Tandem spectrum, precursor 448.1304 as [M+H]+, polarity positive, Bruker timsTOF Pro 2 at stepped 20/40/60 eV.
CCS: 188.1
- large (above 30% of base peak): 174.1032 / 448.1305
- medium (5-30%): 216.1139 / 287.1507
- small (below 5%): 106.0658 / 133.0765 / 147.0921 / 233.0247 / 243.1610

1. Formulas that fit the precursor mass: C21H23Cl2N5O2 (+0.5 ppm), C12H24ClF5N5O3P (+1.3 ppm), C16H26Cl2F3N5S (-1.5 ppm); 264 CHNOPSFCl formulas within 10 ppm
2. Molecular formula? C21H23Cl2N5O2
3. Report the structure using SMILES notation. Cc1cc2nc(C)c(CCC(=O)N(C)CC(=O)Nc3c(Cl)cccc3Cl)c(C)n2n1
4. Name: N-{[(2,6-dichlorophenyl)carbamoyl]methyl}-N-methyl-3-{2,5,7-trimethylpyrazolo[1,5-a]pyrimidin-6-yl}propanamide
